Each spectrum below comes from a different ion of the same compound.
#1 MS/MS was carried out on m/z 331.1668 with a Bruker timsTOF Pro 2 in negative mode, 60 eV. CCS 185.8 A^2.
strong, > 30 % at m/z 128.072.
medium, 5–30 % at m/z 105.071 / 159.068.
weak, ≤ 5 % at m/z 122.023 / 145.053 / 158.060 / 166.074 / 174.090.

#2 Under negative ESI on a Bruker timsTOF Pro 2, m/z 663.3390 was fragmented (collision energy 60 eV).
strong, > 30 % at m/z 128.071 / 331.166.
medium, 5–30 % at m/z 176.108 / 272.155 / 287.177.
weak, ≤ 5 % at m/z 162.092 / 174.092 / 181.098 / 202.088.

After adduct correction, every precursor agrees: 332.1741 from 331.1668 as [M-H]-, 332.1731 from 663.3390 as [2M-H]-.
FORMULA	C18H24N2O4
FRAGMENTS	from the [M-H]- precursor, 166.074 C8H10N2O2-, 128.072 C6H10NO2-, 105.071 C8H9-
SMILES	Cc1ccc(C)c(C(=O)N(C)CC(=O)N2CCC(C(=O)O)CC2)c1
